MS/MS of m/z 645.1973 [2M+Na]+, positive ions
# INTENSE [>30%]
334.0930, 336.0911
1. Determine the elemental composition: C14H18ClN3O3
2. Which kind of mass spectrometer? Bruker timsTOF Pro 2
3. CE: stepped 20/40/60 eV
4. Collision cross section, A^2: 250.7
